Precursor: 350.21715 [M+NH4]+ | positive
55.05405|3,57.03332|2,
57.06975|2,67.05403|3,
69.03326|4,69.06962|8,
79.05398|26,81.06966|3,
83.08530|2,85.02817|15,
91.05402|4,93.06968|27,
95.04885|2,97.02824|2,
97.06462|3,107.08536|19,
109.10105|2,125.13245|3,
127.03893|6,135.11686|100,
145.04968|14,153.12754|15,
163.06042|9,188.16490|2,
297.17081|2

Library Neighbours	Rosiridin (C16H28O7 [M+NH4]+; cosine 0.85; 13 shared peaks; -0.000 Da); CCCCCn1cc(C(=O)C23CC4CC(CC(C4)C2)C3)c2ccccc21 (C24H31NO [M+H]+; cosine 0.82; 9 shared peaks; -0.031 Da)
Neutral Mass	332.1835
Formula	C16H28O7
Fragments	163.06042 C6H11O5+, 153.12754 C10H17O+, 145.04968 C6H9O4+, 135.11686 C10H15+, 107.08536 C8H11+, 93.06968 C7H9+, 85.02817 C4H5O2+, 79.05398 C6H7+
Class	Terpene glycosides
Smiles	CC(C)C1(OC2OC(CO)C(O)C(O)C2O)CC=C(CO)CC1
Name	(2R,3S,4S,5R,6S)-2-(hydroxymethyl)-6-[4-(hydroxymethyl)-1-propan-2-ylcyclohex-3-en-1-yl]oxyoxane-3,4,5-triol
Instrument	Orbitrap ID-X
Collision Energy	NCE 15/20/60 merged
